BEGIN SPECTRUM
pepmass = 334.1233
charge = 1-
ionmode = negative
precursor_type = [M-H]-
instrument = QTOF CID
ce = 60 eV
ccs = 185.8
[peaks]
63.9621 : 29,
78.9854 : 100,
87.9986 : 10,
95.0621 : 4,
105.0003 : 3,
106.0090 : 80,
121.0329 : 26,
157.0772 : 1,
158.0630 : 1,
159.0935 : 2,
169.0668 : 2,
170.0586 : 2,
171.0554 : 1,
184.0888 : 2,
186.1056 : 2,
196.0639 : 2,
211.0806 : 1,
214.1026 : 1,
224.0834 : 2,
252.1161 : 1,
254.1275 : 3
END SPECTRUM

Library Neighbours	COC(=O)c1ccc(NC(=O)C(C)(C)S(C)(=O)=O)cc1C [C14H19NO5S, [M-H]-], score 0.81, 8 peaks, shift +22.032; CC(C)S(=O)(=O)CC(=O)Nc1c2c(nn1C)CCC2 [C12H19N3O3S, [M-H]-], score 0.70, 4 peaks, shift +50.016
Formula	C16H21N3O3S
Precursor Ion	C16H20N3O3S-
Smiles	C(=O)(Nc1cccc(-n2nc(C)cc2C)c1)C(C)(C)S(C)(=O)=O
